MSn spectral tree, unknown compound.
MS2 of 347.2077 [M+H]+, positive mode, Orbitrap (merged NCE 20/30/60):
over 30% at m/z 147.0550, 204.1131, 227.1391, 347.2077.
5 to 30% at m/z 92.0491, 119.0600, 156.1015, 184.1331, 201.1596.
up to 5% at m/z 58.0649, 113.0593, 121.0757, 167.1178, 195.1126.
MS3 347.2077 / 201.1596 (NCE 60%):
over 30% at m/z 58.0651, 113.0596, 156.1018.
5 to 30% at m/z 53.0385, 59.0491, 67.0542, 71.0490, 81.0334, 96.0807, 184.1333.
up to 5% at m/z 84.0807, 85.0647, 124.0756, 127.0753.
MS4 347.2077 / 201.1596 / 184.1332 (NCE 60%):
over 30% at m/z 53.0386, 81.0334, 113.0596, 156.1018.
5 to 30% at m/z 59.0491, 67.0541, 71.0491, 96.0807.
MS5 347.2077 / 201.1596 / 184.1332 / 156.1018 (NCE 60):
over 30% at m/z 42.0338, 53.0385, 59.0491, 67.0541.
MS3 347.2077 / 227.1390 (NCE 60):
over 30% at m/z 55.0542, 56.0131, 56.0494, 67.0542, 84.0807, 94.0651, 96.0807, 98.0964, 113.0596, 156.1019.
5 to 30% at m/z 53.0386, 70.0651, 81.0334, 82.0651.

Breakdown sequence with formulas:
C18H27N4O3+, minus C8H6N2O gives C10H21N2O2+, minus H3N gives C10H18NO2+, minus C2H4 gives C8H14NO2+
C18H27N4O3+, minus C7H8N2 gives C11H19N2O3+
{"formula": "C18H26N4O3", "smiles": "c12cc(C(=O)NCCCN3CCC(C(=O)OC)CC3)[nH]c1ccn2C"}
